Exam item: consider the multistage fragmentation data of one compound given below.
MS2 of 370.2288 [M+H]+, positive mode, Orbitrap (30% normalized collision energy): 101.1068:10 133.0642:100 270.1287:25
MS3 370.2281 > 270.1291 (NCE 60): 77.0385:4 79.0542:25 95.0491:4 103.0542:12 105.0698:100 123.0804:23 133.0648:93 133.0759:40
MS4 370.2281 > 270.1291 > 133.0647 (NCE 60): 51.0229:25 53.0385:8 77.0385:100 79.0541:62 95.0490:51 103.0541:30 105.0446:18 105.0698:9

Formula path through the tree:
C22H29FN3O+ -(C5H12N2)-> C17H17FNO+ -(C8H8FN)-> C9H9O+
State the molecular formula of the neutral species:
C22H28FN3O
Top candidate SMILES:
Cc1ccc(C(=O)NCC(c2ccc(F)cc2)N2CCN(C)CC2)cc1C
